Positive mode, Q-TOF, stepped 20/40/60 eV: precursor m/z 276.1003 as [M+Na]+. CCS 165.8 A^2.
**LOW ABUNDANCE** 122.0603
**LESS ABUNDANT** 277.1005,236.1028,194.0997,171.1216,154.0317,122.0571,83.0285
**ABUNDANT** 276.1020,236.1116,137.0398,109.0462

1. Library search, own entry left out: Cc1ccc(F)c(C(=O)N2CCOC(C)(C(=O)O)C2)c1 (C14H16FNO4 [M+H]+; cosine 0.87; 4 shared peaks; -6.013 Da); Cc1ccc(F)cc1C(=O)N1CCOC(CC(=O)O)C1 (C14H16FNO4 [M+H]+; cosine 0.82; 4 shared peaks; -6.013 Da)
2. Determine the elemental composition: C13H16FNO3
3. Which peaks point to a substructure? 109.0462 = fluorobenzyl
4. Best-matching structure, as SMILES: CCN(CCC(=O)O)C(=O)c1cc(F)ccc1C
